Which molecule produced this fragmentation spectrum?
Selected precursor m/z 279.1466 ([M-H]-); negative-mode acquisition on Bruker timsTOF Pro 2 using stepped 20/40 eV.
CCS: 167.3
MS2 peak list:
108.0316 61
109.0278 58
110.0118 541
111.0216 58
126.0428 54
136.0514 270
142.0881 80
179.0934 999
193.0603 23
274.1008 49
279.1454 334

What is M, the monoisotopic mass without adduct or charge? 280.1535
Which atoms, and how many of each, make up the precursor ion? C13H19N4O3-
Major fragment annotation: 179.0934 C8H11N4O-; 142.0881 C7H12NO2-; 136.0514 C6H6N3O-
What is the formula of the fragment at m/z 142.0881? C7H12NO2-
Neutral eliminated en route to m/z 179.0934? C5H8O2
Proposed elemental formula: C13H20N4O3
Degree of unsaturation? 6
Structural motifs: amide, alcohol, aniline nitrogen, piperazine
Predicted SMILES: CC(C)C(O)C(=O)N1CCN(c2ccc(=O)[nH]n2)CC1
Which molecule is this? 6-{4-[(2S)-2-hydroxy-3-methylbutanoyl]piperazin-1-yl}-2,3-dihydropyridazin-3-one
